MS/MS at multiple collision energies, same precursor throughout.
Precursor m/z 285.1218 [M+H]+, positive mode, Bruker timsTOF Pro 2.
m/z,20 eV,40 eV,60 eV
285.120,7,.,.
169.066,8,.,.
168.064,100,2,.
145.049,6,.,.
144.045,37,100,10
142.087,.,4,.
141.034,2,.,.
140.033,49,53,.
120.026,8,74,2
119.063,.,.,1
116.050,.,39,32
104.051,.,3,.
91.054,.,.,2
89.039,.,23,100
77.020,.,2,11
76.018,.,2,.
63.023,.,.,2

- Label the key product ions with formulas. 168.064 C6H9F3NO+, 144.045 C9H6NO+, 140.033 C4H5F3NO+, 120.026 C4H4F2NO+, 77.020 C3H3F2+
- Deduce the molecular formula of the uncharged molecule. C14H15F3N2O
- Identify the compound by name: N-ethyl-N-(3,3,3-trifluoropropyl)-1H-indole-2-carboxamide
- Tentative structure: CCN(CCC(F)(F)F)C(=O)c1cc2ccccc2[nH]1
